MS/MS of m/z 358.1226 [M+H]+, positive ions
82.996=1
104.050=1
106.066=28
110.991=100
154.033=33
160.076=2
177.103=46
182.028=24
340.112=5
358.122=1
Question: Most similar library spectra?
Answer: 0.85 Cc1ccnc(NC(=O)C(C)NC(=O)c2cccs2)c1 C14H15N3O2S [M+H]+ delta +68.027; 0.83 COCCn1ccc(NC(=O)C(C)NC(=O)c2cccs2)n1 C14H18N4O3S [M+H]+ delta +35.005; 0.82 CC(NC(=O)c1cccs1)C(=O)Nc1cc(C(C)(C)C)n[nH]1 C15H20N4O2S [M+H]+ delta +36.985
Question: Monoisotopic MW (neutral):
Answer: 357.1147
Question: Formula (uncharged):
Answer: C18H19N3O3S
Question: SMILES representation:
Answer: CC(NC(=O)c1cccs1)C(=O)NC1CCN(c2ccccc2)C1=O
Question: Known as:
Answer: N-(2-oxo-1-phenylpyrrolidin-3-yl)-2-[(thiophen-2-yl)formamido]propanamide
Question: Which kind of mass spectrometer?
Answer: Bruker timsTOF Pro 2
Question: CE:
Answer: 20/40/60 eV combined
Question: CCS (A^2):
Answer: 185.7
